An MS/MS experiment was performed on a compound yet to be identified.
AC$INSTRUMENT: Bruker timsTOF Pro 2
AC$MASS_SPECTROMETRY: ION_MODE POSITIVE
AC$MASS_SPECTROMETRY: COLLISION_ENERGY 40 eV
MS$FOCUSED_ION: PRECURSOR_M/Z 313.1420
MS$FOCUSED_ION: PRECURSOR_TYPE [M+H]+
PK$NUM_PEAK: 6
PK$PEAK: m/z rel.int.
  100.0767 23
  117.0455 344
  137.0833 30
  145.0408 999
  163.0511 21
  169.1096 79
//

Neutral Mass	312.1335
Precursor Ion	C15H17N6O2+
Fragments	169.1096 C7H13N4O+; 145.0408 C8H5N2O+; 117.0455 C7H5N2+
Formula	C15H16N6O2
Rdbe	11
Groups	amide; methoxy; pyridine; pyrrolidine
Smiles	C1C(OC)CN(C(=O)c2cc3cnccc3[nH]2)C1c1ncn[nH]1
